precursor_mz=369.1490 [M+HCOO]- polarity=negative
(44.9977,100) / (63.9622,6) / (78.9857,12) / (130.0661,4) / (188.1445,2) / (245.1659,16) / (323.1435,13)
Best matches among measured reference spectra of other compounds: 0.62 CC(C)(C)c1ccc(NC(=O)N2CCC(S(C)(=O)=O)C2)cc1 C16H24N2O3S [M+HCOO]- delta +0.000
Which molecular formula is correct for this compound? C16H24N2O3S
Report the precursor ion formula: C17H25N2O5S-
Tentative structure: C1CCCC1NC(=O)CN(c1cccc(C)c1C)S(C)(=O)=O
Instrument: Orbitrap ID-X, MSn scans merged into one pseudo-MS2
Which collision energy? merged NCE 15/20/40/60
